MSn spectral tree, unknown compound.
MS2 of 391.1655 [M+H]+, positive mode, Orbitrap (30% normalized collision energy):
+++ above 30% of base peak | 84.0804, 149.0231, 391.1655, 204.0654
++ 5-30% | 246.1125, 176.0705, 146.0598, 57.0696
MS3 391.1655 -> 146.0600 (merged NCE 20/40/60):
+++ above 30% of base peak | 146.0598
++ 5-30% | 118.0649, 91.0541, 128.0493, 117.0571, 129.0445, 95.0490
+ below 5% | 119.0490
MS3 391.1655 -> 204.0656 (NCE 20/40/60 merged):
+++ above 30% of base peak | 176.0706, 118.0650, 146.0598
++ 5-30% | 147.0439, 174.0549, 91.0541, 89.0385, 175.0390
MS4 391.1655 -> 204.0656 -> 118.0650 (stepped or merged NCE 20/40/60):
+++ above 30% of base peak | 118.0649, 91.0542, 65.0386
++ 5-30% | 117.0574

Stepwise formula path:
C23H23N2O4+ -(C14H15NO3)-> C9H8NO+
C23H23N2O4+ -(C12H13NO)-> C11H10NO3+ -(C3H2O3)-> C8H8N+
Q: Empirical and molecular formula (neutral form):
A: C23H22N2O4
Q: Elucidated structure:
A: O=C(Cc1ccc2c(c1)OCO2)N1CCC(Oc2cccc3cccnc23)CC1
